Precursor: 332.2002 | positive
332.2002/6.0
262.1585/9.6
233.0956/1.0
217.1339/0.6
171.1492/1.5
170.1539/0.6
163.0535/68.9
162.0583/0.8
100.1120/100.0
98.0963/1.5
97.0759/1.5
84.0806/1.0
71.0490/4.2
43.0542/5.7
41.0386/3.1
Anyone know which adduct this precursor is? [M+H]+. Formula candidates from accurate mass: C15H29N3O3S (-0.1 ppm), C13H23F2N7O (-0.9 ppm), C15H27ClFN5 (-3.0 ppm), C12H27F2N3O5 (+3.2 ppm), C10H24F3N7O2 (-4.3 ppm); 10 CHNOPSFCl formulas within 5 ppm. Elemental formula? C15H29N3O3S. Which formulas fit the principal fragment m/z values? 262.1585 C11H24N3O2S+; 163.0535 C5H11N2O2S+; 100.1120 C6H14N+; 71.0490 C4H7O+; 43.0542 C3H7+. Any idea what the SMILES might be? CC(C)C(=O)N1CCCN(S(=O)(=O)N2CCCCC2C)CC1. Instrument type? Orbitrap ID-X. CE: 30% (normalized).
